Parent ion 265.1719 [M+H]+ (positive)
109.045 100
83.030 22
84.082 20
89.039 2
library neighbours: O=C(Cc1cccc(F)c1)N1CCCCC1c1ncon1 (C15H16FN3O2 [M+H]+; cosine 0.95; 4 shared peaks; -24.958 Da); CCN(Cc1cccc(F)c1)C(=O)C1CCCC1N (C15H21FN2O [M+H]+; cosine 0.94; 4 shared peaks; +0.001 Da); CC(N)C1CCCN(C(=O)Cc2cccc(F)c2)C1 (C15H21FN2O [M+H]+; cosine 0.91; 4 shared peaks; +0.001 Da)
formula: C15H21FN2O
fragments: 109.045 C7H6F+; 84.082 C5H10N+
smiles: CCC(NC1CCCCNC1=O)c1ccccc1F
instrument: Bruker timsTOF Pro 2
collision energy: 60 eV
ccs: 159.1
